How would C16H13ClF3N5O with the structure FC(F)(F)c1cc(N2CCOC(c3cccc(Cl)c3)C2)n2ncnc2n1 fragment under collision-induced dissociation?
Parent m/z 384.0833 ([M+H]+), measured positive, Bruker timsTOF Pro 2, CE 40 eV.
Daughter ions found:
384.085	37	C16H14ClF3N5O+
340.058	3	C14H10ClF3N5+
230.065	100	C8H7F3N5+
203.053	52
202.047	11
189.039	3
183.049	8
162.029	3
Ion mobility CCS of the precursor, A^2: 182.4
